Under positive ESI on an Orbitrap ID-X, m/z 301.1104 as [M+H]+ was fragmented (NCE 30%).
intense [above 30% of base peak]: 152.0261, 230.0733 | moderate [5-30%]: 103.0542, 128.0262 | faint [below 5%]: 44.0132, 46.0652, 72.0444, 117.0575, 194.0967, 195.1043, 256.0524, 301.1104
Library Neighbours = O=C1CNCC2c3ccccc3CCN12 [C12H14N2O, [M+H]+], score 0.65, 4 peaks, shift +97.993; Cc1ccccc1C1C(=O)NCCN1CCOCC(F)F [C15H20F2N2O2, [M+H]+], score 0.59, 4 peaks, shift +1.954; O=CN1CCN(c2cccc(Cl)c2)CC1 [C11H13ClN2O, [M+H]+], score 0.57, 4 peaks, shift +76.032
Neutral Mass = 300.1029
Formula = C17H17ClN2O
Class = Organoheterocyclic compounds / Benzoxazines
Smiles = CCN=C1Nc2ccc(Cl)cc2C(C)(c2ccccc2)O1
